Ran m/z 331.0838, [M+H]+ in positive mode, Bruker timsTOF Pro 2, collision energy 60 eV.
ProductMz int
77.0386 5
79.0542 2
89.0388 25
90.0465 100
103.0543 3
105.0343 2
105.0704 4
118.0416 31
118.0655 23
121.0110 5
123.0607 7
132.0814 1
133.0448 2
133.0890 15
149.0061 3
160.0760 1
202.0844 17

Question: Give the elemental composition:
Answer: C13H13F3N4OS
Question: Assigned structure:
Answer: CN(CC(F)(F)F)C(=O)c1ccc(CSc2nnc[nH]2)cc1
